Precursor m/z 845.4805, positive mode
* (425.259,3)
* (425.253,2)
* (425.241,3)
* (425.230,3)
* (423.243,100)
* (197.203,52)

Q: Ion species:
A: [2M+H]+
Q: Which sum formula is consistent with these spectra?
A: C21H34N4O3S
Q: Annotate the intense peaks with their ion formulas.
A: 423.243 C21H35N4O3S+, 197.203 C12H25N2+
Q: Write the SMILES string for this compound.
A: CC(NC(=O)N1CCCN(CC2CCCCC2)CC1)c1cccc(S(N)(=O)=O)c1
Q: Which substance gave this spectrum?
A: 4-(cyclohexylmethyl)-N-[1-(3-sulfamoylphenyl)ethyl]-1,4-diazepane-1-carboxamide
Q: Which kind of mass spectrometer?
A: Bruker timsTOF Pro 2
Q: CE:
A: 20/40/60 eV combined
